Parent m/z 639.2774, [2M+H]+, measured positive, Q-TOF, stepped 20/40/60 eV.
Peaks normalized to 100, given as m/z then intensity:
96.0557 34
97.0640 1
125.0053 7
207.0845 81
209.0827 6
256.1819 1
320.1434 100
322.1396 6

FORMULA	C16H21N3O2S
FRAGMENTS	207.0845 C12H15OS+, 125.0053 C6H5OS+, 96.0557 C4H6N3+
SMILES	Cn1ncc(CS(=O)(=O)c2ccc(C3CCCCC3)cc2)n1
